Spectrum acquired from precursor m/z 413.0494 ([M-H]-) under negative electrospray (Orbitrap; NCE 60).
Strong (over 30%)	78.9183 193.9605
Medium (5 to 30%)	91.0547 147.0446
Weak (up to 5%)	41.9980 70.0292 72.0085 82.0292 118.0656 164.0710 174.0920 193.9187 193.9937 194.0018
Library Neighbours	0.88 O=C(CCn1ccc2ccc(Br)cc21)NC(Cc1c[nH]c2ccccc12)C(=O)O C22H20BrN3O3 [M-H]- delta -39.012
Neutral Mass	414.0579
Formula	C20H19BrN2O3
Fragments	193.9605 C8H5BrN-, 147.0446 C9H7O2-, 91.0547 C7H7-, 78.9183 Br-, 70.0292 C3H4NO-
Diagnostic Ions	78.9183 = bromide; 41.9980 = cyanate
Class	Organic acids and derivatives > Carboxylic acids and derivatives > Amino acids, peptides, and analogues
Smiles	O=C(CCn1ccc2c(Br)cccc21)NC(Cc1ccccc1)C(=O)O
